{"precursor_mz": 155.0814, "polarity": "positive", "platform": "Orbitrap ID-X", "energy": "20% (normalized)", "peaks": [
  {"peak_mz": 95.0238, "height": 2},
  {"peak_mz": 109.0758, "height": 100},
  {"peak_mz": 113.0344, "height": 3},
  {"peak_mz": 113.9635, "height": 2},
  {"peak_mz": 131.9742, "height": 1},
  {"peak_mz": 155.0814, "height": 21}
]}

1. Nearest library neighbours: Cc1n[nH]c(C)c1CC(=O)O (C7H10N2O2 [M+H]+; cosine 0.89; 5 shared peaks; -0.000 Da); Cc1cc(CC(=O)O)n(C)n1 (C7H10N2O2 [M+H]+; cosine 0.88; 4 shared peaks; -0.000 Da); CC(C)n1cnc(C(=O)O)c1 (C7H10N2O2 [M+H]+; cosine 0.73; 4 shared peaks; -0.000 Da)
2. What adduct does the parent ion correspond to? [M+H]+
3. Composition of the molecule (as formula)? C7H10N2O2
4. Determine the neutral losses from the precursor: CH2O2 (formic acid (or H2O + CO)) to 109.0758
5. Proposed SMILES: Cc1cnn(C(C)C(=O)O)c1
